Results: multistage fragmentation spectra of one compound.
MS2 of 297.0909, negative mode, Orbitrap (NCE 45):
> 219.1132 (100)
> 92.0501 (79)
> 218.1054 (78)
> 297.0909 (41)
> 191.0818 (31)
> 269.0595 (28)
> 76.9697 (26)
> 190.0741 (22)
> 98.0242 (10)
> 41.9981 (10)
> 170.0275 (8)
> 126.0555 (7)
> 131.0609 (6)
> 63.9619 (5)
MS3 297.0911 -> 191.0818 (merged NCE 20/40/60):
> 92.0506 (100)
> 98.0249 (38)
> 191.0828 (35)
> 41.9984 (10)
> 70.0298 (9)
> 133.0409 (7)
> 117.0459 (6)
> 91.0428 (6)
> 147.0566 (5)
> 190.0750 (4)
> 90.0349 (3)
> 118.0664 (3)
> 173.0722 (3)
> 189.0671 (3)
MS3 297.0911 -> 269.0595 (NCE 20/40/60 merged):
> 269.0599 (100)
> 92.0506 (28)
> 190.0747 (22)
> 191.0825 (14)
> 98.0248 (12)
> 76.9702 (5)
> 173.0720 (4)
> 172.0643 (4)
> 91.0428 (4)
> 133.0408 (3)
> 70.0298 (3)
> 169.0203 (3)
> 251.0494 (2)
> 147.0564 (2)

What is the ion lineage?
C13H17N2O4S- -(C3H6O2S)-> C10H11N2O2-
C13H17N2O4S- -(C2H4)-> C11H13N2O4S-
- The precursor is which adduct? [M-H]-
- Which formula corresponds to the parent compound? C13H18N2O4S
- Structure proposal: CS(=O)(=O)Nc1ccc(C(=O)NCC2(O)CCC2)cc1
